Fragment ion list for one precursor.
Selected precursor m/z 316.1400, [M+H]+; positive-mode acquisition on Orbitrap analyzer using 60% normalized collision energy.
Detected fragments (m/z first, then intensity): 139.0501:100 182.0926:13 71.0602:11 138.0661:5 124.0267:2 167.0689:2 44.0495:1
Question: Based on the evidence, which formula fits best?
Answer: C15H17N5O3
Question: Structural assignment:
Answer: COc1nn(C)cc1C(=O)NCCn1cc(-c2ccco2)cn1
